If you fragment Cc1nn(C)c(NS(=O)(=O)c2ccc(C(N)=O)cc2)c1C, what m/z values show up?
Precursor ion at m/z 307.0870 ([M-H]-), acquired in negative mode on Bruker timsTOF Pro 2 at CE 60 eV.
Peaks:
93.035:863 117.046:157 118.030:469[C7H4NO-] 120.046:999[C7H6NO-] 124.088:206[C6H10N3-] 136.040:462 160.052:161 200.083:165
CCS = 169.8
